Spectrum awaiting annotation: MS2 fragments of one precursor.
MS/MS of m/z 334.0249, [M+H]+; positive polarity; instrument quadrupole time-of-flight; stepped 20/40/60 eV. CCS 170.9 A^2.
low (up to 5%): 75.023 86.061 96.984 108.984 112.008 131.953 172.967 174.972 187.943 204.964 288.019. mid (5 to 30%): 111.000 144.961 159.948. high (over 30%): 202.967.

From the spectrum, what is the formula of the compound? C13H13Cl2NO5
Substructures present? carboxylic acid, amide, methoxy, benzene ring, morpholine, aryl chloride
Give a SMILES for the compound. COc1c(Cl)cc(C(=O)N2CCOCC2C(=O)O)cc1Cl
